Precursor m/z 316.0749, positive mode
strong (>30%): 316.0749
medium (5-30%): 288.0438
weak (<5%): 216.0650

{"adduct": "[M+H]+", "formula": "C15H13N3O3S", "precursor_ion": "C15H14N3O3S+", "rdbe": "11", "groups": "ester; pyridine; thiophene; pyrimidine", "smiles": "c1cnccc1-c1nc2sc(C(=O)OCC)c(C)c2c(=O)[nH]1", "instrument": "Orbitrap ID-X", "collision_energy": "NCE 20"}
